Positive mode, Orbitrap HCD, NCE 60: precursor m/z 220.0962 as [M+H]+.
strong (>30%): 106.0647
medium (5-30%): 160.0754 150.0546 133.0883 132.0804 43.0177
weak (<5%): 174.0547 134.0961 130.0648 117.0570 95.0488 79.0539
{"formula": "C12H13NO3", "smiles": "CC(=O)N1CCCc2cc(C(=O)O)ccc21"}
